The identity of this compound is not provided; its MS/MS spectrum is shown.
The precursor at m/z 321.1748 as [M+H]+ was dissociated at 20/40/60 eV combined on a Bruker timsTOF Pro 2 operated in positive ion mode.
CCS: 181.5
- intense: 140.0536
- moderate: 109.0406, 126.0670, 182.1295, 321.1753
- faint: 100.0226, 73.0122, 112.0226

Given [M+H]+, one obtains M = 321.1748 - 1.0073 = 320.1675 Da.
Within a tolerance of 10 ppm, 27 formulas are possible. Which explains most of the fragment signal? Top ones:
C10H23F3N4O4 +1.2 ppm, 99%
C16H24N4OS +1.4 ppm, 100%
C13H25FN4O2S -2.2 ppm, 100%
C14H29N2O2PS -3.8 ppm, 100%
C9H21FN10S +6.2 ppm, 100%
Fragments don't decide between C16H24N4OS and C9H21FN10S here. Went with C16H24N4OS (+1.4 ppm, RDBE 7).
Breaking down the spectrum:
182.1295 C9H16N3O+, loss of C7H9NS
140.0536 C7H10NS+, loss of C9H15N3O
126.0670 C5H8N3O+, loss of C11H17NS
109.0406 C5H5N2O+, loss of C11H20N2S
Fragment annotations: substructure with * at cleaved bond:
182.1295 *NC(=O)c1cc(C)n(C(C)(C)C)n1
140.0536 *C(C)(C)c1nc(C)cs1
126.0670 *NC(=O)c1cc(C)n(*)n1
109.0406 *C(=O)c1cc(C)n(*)n1
The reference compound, Cc1csc(C(C)(C)NC(=O)c2cc(C)n(C(C)(C)C)n2)n1, has the formula C16H24N4OS.
